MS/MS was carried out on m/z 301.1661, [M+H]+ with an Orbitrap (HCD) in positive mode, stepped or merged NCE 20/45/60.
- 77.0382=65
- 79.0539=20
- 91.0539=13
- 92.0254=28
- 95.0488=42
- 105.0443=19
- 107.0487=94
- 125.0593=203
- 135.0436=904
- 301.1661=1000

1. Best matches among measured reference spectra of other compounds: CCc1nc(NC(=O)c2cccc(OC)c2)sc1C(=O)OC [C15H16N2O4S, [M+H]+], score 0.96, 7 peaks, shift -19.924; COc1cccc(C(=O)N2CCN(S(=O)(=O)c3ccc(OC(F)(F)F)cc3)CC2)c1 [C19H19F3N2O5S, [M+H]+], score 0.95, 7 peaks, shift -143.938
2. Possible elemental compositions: C8H22ClFN8O (-0.3 ppm), C16H20N4O2 (+0.7 ppm), C11H21ClN8 (+3.5 ppm); 13 CHNOPSFCl formulas within 5 ppm
3. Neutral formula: C16H20N4O2
4. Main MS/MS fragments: 135.0436 C8H7O2+; 107.0487 C7H7O+; 95.0488 C6H7O+; 77.0382 C6H5+
5. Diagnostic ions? 135.0436 = methylenedioxybenzyl or methoxybenzoyl; 77.0382 = phenyl
6. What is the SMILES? COc1cccc(C(=O)N2CCn3c(nnc3C(C)C)C2)c1
7. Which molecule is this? 7-(3-METHOXYBENZOYL)-3-(PROPAN-2-YL)-5H,6H,7H,8H-[1,2,4]TRIAZOLO[4,3-A]PYRAZINE
